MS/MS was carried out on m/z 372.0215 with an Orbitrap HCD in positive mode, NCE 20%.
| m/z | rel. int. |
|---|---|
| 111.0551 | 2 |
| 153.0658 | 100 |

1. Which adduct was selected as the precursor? [M+H]+
2. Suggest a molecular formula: C13H14IN3O2
3. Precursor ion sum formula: C13H15IN3O2+
4. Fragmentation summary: 153.0658 C7H9N2O2+
5. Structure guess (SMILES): CC1=NNC(=O)C(CC(=O)Nc2ccc(I)cc2)C1
